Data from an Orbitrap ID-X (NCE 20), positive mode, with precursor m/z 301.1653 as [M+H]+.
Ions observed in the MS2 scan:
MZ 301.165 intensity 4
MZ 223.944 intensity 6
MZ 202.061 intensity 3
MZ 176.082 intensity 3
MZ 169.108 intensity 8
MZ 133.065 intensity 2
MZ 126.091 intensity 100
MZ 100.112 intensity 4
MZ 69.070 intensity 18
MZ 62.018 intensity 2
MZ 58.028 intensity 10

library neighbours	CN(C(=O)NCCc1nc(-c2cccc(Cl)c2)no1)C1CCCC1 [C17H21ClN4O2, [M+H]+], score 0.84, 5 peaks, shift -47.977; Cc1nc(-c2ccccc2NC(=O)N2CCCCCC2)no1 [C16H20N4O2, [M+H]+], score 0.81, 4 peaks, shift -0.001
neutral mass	300.1586
formula	C16H20N4O2
smiles	n1oc(-c2ccccc2)nc1CNC(=O)N(C)C1CCCC1
